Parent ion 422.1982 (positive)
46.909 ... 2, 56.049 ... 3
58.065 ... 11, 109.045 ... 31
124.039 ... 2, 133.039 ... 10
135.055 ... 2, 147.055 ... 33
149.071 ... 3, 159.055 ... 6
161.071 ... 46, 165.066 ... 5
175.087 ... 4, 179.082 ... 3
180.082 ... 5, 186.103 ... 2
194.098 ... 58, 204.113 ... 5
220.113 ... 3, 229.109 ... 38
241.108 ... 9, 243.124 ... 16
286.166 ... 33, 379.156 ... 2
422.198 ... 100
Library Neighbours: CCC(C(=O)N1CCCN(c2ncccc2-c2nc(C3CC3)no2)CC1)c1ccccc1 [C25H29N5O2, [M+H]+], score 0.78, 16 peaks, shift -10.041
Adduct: [M+H]+
Candidate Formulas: C12H33Cl2N9OS (+0.8 ppm), C23H24FN5O2 (-1.1 ppm), C17H29ClF5N3O (-2.4 ppm), C25H28ClN3O (-2.8 ppm), C16H30F3NO8 (-3.4 ppm); 58 CHNOPSFCl formulas within 5 ppm
Formula: C23H24FN5O2
Diagnostic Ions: 109.045 = fluorobenzyl
Smiles: O=C(Cc1ccc(F)cc1)N1CCCN(c2ncccc2-c2nc(C3CC3)no2)CC1
Name: 1-{4-[3-(3-CYCLOPROPYL-1,2,4-OXADIAZOL-5-YL)PYRIDIN-2-YL]-1,4-DIAZEPAN-1-YL}-2-(4-FLUOROPHENYL)ETHAN-1-ONE
Instrument: Orbitrap ID-X
Collision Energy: merged NCE 20/30/60
